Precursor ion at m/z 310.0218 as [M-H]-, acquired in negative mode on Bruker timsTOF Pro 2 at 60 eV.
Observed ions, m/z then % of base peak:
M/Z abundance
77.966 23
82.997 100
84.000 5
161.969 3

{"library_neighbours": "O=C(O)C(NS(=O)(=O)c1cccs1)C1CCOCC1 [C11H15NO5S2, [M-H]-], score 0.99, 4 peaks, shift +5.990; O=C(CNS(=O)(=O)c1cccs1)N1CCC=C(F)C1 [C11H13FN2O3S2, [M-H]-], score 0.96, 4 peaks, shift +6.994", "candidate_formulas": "C13H13NO4S2 (+1.5 ppm), C6H16ClFN3O4PS (+6.1 ppm), C9H11ClFN3O6 (-9.5 ppm); 67 CHNOPSFCl formulas within 10 ppm", "formula": "C13H13NO4S2", "precursor_ion": "C13H12NO4S2-", "smiles": "OC(=O)C(Cc1ccccc1)NS(=O)(=O)c1cccs1"}
